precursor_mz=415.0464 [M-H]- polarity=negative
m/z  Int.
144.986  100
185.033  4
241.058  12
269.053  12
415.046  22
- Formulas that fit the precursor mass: C16H12N6O6S (-0.5 ppm), C15H7F3N10S (+2.1 ppm), C18H13ClF4N2O3 (-3.4 ppm); 154 CHNOPSFCl formulas within 5 ppm
- Deduce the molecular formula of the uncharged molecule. C18H13ClF4N2O3
- Assign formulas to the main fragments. 185.033 C8H4F3N2-; 144.986 C6H3ClFO-
- Write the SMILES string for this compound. CC(O)(COc1ccc(Cl)c(F)c1)C(=O)Nc1ccc(C#N)c(C(F)(F)F)c1
- Molecule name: S-23
- Which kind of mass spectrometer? Orbitrap ID-X
- Which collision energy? 20% (normalized)
